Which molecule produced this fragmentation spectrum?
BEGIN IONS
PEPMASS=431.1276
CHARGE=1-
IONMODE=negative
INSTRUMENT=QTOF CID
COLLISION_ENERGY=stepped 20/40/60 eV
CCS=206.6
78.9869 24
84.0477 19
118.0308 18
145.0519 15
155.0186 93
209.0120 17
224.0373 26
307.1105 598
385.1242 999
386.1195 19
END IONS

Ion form [M+HCOO]-; neutral M computed as 431.1276 - 44.9982 = 386.1294.
Formula: C20H22N2O4S, -1.6 ppm, RDBE 11 (one of 143 candidates at 10 ppm).
Identify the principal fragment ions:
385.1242 C20H21N2O4S-, loss of formic acid from the adduct (CH2O2)
155.0186 C7H7O2S-, loss of C14H16N2O4
Cleavage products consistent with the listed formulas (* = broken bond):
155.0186 *c1ccc(S(C)(=O)=O)cc1
These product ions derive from CC(NC(=O)c1cccc(N2CCCC2=O)c1)c1ccc(S(C)(=O)=O)cc1, molecular formula C20H22N2O4S.
